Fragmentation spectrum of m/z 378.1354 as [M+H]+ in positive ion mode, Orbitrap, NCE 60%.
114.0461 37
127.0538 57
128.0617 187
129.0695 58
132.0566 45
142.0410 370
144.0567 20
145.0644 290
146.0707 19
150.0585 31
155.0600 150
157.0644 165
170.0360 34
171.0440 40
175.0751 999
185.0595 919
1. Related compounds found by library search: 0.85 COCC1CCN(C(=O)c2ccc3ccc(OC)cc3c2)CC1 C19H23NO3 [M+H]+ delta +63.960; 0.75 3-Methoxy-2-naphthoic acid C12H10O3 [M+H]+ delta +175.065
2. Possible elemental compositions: C12H20FN7O4S (-0.1 ppm), C20H16FN5O2 (-1.8 ppm), C17H22F3NO3S (+2.3 ppm); 54 CHNOPSFCl formulas within 5 ppm
3. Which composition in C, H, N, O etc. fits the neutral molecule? C20H16FN5O2
4. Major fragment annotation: 185.0595 C12H9O2+, 157.0644 C11H9O+, 145.0644 C10H9O+, 129.0695 C10H9+, 127.0538 C10H7+
5. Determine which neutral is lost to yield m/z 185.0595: C8H8FN5
6. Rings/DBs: 15
7. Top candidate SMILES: COc1ccc(C(=O)Nc2ccc(F)c(-n3nnnc3C)c2)c2ccccc12
